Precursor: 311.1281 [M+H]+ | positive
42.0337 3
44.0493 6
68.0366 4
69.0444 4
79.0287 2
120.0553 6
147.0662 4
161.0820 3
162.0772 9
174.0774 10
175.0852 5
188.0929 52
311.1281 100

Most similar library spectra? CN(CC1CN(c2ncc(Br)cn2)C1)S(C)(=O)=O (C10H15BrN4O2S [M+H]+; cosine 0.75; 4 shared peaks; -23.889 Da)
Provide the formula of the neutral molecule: C12H18N6O2S
Which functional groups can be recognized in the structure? sulfonamide, pyrazole
SMILES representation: CCCS(=O)(=O)NCCNc1ccc(-n2cccn2)nn1
What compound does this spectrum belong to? N-(2-((6-(1H-pyrazol-1-yl)pyridazin-3-yl)amino)ethyl)propane-1-sulfonamide
MS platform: Orbitrap ID-X
CE: stepped or merged NCE 20/45/60
